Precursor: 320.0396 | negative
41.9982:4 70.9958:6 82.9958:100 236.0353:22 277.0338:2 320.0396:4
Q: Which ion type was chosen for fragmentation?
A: [M-H]-
Q: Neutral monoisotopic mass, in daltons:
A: 321.0460
Q: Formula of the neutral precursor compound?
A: C18H11NO3S
Q: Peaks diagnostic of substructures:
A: 41.9982 = cyanate
Q: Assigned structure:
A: O=C(Nc1ccc2c(=O)c3ccccc3oc2c1)c1cccs1
Q: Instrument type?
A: Orbitrap ID-X
Q: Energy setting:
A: 45% (normalized)
